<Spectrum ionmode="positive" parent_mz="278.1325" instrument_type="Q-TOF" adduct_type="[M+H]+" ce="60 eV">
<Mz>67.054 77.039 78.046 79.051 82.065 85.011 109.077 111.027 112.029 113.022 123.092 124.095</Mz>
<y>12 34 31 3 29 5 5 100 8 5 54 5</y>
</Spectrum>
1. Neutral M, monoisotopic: 277.1249
2. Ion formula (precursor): C14H20N3OS+
3. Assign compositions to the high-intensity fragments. 123.092 C7H11N2+; 111.027 C6H7S+; 109.077 C6H9N2+; 85.011 C4H5S+
4. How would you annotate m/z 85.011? C4H5S+
5. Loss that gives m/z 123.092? C7H9NOS
6. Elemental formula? C14H19N3OS
7. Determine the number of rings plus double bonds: 7
8. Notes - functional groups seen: amide; thiophene; pyrazole
9. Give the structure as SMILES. Cc1ccc(CNC(=O)Cc2c(C)nn(C)c2C)s1
